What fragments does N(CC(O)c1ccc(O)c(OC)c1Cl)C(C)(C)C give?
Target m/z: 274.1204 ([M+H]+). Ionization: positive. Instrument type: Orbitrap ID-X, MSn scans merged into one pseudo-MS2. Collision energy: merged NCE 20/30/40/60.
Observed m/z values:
strong (>30%): 104.0494 132.0444 200.0473
medium (5-30%): 51.0229 57.0698 94.0651 95.0491 122.0600 150.0549 165.0785 256.1101 274.1210
weak (<5%): 77.0385 93.0572 155.0257 164.0706
